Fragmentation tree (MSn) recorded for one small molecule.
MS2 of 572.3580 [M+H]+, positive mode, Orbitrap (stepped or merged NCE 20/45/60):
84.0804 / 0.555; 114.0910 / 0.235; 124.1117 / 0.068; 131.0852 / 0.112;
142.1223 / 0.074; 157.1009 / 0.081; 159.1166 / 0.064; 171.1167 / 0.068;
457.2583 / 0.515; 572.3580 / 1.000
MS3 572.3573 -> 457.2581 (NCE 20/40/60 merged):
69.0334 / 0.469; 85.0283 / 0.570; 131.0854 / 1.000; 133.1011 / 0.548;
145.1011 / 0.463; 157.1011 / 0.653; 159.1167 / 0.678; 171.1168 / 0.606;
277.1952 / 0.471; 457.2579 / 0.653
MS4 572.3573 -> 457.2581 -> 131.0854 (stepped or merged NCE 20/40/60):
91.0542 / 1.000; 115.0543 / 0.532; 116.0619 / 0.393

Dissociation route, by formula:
C33H50NO7+ -(C6H13NO)-> C27H37O6+ -(C17H26O6)-> C10H11+
Based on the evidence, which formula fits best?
C33H49NO7
Classification:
Benzenoids > Fluorenes
Proposed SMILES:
C1(C(C)c2ccc3c(c2C)CC2C3CC=C3CC(OC4OC(CO)C(O)C(O)C4O)CCC32C)NCC(C)CC1O
Can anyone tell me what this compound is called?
Veratrosine
